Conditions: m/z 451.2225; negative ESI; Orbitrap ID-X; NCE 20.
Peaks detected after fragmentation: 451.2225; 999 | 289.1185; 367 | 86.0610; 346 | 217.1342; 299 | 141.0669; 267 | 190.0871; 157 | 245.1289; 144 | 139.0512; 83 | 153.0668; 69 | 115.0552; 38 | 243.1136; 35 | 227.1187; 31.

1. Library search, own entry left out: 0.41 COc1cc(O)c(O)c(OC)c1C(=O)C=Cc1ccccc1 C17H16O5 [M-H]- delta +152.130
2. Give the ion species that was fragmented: [M-H]-
3. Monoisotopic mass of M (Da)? 452.2311
4. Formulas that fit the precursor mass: C29H37ClS (-1.5 ppm), C18H33F5N2O5 (-2.6 ppm), C22H28N8O3 (+3.0 ppm), C26H32N2O5 (-3.0 ppm), C22H36N4O2S2 (+4.0 ppm); 72 CHNOPSFCl formulas within 5 ppm
5. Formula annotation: C26H32N2O5
6. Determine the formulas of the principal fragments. 289.1185 C15H17N2O4-, 245.1289 C14H17N2O2-, 217.1342 C13H17N2O-, 190.0871 C11H12NO2-, 153.0668 C7H9N2O2-, 141.0669 C6H9N2O2-, 139.0512 C6H7N2O2-, 86.0610 C4H8NO-
7. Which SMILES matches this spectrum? CCOC(=O)C(CCc1ccccc1)NC(C)C(=O)N(CC(=O)O)C1Cc2ccccc2C1
8. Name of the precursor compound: Delapril
